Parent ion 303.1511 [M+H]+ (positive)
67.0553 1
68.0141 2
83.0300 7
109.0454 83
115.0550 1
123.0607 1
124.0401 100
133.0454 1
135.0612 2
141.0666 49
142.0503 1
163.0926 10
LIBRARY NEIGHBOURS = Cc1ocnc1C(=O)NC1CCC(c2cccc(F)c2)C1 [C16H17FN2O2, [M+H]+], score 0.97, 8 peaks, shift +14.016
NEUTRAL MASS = 302.1431
CANDIDATE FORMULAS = C17H19FN2O2 (+2.5 ppm), C14H23ClF4 (+4.6 ppm), C9H23FN4O4S (+4.7 ppm), C11H21F3N2O4 (-5.0 ppm), C20H18N2O (+6.3 ppm); 30 CHNOPSFCl formulas within 10 ppm
FORMULA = C17H19FN2O2
FRAGMENTS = 163.0926 C11H12F+, 141.0666 C6H9N2O2+, 124.0401 C6H6NO2+, 109.0454 C7H6F+
SMILES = CCc1ocnc1C(=O)NC1(Cc2cccc(F)c2)CCC1
INSTRUMENT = Bruker timsTOF Pro 2
COLLISION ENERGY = 20/40/60 eV combined
CCS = 164.9
